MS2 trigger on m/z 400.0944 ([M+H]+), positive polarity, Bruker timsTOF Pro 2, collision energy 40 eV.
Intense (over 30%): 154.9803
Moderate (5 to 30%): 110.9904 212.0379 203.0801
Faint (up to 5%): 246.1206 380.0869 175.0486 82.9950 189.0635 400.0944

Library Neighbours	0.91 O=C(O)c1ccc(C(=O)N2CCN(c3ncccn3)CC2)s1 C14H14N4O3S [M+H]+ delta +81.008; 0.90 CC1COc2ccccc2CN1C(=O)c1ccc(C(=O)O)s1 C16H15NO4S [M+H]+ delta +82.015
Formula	C17H16F3N3O3S
Fragments	246.1206 C11H15F3N3+, 212.0379 C9H10NO3S+, 203.0801 C9H10F3N2+, 154.9803 C6H3O3S+, 110.9904 C5H3OS+
Groups	carboxylic acid; amide; pyridine; thiophene; trifluoromethyl
Smiles	O=C(O)c1ccc(C(=O)N2CCCN(c3ccc(C(F)(F)F)cn3)CC2)s1
